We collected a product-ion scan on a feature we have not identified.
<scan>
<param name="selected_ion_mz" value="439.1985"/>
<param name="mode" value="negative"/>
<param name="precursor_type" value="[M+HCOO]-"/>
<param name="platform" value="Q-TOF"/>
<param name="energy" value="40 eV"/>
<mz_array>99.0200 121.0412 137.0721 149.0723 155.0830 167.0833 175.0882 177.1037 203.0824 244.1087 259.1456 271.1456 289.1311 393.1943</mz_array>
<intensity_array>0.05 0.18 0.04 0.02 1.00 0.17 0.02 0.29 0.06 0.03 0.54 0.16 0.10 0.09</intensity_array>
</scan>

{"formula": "C22H26N4O3", "smiles": "O=C(CNC(=O)C1CCCN(C(=O)c2ccncc2)C1)NCCc1ccccc1"}
